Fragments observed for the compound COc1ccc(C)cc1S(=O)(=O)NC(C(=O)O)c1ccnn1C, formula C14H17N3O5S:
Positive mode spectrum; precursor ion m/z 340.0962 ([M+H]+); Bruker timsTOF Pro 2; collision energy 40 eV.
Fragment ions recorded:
m/z        Abund
=====================
69.0448    0.02
83.0607    0.08
95.0614    0.04
96.0563    1.00
110.0722   0.14
111.0797   0.21
139.0509   0.03
